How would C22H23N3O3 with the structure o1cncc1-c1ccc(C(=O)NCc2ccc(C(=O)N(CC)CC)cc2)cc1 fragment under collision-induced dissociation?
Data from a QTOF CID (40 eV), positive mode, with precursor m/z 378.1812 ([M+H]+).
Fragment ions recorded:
Major: 91.055 [C7H7+]	172.040 [C10H6NO2+]	190.123 [C12H16NO+] | Moderate: 119.086	162.128 [C11H16N+]	145.065 [C10H9O+]	305.092 [C18H13N2O3+]	118.042
CCS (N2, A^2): 205.3
